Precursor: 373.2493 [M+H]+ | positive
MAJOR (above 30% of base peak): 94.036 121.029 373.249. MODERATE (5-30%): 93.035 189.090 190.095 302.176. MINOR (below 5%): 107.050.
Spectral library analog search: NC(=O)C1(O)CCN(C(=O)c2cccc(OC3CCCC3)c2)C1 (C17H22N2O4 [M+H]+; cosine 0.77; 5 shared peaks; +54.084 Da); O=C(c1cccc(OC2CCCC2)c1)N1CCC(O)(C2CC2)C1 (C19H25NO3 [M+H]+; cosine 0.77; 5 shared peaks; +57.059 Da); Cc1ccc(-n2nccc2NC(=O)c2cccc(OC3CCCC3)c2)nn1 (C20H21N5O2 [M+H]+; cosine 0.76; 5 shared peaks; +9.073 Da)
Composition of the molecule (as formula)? C22H32N2O3
Fragment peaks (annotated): 302.176 C18H24NO3+; 189.090 C12H13O2+; 121.029 C7H5O2+; 107.050 C7H7O+; 93.035 C6H5O+
Functional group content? amide; primary amine; benzene ring; piperidine
Identify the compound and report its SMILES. NC1CCOC(C2CCN(C(=O)c3cccc(OC4CCCC4)c3)CC2)C1
Instrument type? Bruker timsTOF Pro 2
CE: 20/40/60 eV combined
CCS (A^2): 201.6
